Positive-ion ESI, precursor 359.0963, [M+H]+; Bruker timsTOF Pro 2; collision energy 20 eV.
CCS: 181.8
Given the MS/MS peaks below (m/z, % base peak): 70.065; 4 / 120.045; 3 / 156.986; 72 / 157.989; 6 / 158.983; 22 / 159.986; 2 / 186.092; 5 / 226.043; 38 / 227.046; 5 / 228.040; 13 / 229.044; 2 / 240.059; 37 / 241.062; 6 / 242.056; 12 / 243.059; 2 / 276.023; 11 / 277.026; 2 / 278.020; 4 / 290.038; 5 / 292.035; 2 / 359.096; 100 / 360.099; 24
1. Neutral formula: C19H16ClFN2O2
2. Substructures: amide; benzene ring; piperidine; aryl fluoride; aryl chloride
3. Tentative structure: O=C(c1ccc(Cl)cc1F)N1CCCCC1c1nc2ccccc2o1
